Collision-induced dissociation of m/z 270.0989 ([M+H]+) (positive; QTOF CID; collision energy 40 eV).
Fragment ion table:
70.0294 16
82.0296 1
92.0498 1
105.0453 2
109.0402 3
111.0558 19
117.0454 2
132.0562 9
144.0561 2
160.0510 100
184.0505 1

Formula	C13H11N5O2
Smiles	c1nc(OC)cc(C(=O)Nc2nc3ccccc3[nH]2)n1
